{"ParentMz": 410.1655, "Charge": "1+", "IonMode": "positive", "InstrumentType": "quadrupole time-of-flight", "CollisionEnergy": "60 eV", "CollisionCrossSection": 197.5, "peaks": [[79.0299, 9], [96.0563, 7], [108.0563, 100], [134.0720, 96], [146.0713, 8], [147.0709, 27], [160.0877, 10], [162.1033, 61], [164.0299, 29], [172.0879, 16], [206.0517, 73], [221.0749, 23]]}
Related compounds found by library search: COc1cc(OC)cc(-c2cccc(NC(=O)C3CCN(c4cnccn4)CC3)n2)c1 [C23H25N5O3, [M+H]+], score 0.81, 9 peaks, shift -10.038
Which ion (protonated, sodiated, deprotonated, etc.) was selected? [M+H]+
What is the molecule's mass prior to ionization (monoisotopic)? 409.1572
Which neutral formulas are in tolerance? C18H21F6N3O (-1.6 ppm), C21H23N5O2S (+2.4 ppm), C13H27F4N5OS2 (-2.7 ppm), C15H31ClF3N3S2 (-4.3 ppm), C24H25FNO2P (-6.0 ppm); 139 CHNOPSFCl formulas within 10 ppm
What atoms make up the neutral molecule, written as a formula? C21H23N5O2S
Connectivity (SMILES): COc1ccc(C)cc1-c1csc(NC(=O)C2CCN(c3ncccn3)CC2)n1
